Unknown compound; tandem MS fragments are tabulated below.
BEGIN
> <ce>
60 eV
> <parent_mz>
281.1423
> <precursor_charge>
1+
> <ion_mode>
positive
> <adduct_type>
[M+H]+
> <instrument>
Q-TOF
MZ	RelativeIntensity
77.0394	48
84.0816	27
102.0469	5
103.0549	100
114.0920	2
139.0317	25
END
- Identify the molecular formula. C15H21ClN2O
- Please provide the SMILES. C1CNCC(C(=O)N(C)C(C)c2ccccc2Cl)C1
